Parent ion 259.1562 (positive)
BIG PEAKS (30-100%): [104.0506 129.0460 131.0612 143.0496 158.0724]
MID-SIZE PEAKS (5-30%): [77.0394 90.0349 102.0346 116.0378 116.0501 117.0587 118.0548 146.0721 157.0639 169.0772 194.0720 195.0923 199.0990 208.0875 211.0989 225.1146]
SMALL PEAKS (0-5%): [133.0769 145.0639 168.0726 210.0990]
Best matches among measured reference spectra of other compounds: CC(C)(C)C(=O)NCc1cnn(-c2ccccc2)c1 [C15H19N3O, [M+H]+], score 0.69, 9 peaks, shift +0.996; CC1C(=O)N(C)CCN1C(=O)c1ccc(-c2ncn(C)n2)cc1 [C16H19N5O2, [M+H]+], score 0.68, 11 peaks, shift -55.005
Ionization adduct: [M+H]+
Which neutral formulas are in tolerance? C14H18N4O (+3.3 ppm), C8H20F2N4O3 (-5.5 ppm), C9H18F4N4 (+8.4 ppm), C7H15FN10 (+9.3 ppm); 11 CHNOPSFCl formulas within 10 ppm
Composition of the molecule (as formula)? C14H18N4O
Formula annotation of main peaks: 225.1146 C13H13N4+; 208.0875 C13H10N3+; 199.0990 C11H11N4+; 194.0720 C12H8N3+; 158.0724 C9H8N3+; 131.0612 C8H7N2+; 129.0460 C8H5N2+; 77.0394 C6H5+
Rings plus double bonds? 8
Q: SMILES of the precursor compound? CNc1nc(N2CCC(C)(O)C2)nc2ccccc12
Instrument: Bruker timsTOF Pro 2
CE: 60 eV
Collision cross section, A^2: 160.1
